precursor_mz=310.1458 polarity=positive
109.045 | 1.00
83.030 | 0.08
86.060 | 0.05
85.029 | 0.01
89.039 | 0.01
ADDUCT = [M+H]+
NEUTRAL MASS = 309.1376
FORMULA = C16H20FNO4
FRAGMENTS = 109.045 C7H6F+; 86.060 C4H8NO+
DIAGNOSTIC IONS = 109.045 = fluorobenzyl
GROUPS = carboxylic acid, amide, benzene ring, morpholine, aryl fluoride
SMILES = CC(Cc1cccc(F)c1)C(=O)N1CCOC(CC(=O)O)C1
INSTRUMENT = Bruker timsTOF Pro 2
COLLISION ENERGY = 60 eV
CCS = 165.9
